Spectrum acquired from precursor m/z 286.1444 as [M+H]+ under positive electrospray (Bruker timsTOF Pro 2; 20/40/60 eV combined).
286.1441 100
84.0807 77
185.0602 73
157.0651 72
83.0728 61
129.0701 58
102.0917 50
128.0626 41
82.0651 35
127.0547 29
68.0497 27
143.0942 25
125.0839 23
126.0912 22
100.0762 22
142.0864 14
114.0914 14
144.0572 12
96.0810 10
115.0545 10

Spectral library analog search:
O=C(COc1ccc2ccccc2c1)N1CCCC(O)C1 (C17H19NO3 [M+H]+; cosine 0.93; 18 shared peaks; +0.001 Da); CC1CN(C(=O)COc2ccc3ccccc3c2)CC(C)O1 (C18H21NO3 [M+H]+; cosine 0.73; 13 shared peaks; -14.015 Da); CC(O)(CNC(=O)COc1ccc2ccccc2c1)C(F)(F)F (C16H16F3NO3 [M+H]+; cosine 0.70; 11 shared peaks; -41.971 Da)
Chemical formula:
C17H19NO3
Substance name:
1-(3-hydroxypiperidin-1-yl)-2-(naphthalen-1-yloxy)ethan-1-one
SMILES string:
O(CC(=O)N1CCCC(O)C1)c1cccc2ccccc12
